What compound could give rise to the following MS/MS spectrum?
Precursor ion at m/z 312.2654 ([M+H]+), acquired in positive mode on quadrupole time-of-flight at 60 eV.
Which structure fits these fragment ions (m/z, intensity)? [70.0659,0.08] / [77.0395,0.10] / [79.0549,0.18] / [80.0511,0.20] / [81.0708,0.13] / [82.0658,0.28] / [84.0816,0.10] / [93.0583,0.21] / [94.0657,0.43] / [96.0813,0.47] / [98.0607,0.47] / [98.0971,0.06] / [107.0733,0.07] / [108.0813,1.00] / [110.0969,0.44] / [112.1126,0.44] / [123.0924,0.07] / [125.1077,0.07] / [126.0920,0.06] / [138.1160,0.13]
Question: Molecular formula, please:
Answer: C17H33N3O2
Question: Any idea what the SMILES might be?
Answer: CN(C)CC1(O)CCN(CC(=O)NCC2CCCCC2)CC1
